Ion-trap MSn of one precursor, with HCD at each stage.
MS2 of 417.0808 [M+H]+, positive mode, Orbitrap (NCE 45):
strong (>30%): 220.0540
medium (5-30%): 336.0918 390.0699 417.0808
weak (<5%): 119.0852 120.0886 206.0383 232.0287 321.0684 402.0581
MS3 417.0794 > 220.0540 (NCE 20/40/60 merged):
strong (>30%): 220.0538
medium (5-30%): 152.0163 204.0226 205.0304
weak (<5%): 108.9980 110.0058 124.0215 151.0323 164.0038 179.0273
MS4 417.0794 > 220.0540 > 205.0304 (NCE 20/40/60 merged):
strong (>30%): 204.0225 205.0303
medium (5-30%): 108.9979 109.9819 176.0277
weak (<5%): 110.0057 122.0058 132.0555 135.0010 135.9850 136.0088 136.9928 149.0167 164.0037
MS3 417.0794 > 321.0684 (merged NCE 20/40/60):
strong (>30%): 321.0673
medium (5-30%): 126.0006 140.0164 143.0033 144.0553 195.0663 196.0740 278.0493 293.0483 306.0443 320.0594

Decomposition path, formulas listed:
C17H17N6O3S2+ -(CH6NO2S)-> C16H11N5OS+
- Determine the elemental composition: C17H16N6O3S2
- Class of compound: Organonitrogen compounds / Amines
- Compound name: XMU-MP-1
- Annotated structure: CN1C(=O)c2sccc2N(C)c2nc(Nc3ccc(S(N)(=O)=O)cc3)ncc21
